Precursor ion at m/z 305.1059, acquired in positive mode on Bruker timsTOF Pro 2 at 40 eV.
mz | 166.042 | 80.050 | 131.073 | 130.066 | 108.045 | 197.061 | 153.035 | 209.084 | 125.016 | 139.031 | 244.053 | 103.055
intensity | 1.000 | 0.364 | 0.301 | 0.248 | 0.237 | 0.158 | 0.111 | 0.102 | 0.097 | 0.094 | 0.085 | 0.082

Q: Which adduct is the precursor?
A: [M+H]+
Q: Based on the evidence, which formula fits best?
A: C16H17ClN2O2
Q: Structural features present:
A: tertiary amine; benzene ring; pyridine; morpholine; aryl chloride
Q: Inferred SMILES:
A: O=c1cc(CN2CCOC(c3ccc(Cl)cc3)C2)cc[nH]1
